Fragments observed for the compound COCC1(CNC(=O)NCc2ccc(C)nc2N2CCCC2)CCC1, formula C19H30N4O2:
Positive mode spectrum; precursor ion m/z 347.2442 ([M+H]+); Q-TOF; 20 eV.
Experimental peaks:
163.1236 | 81;
175.1235 | 100;
218.1295 | 78;
347.2448 | 51
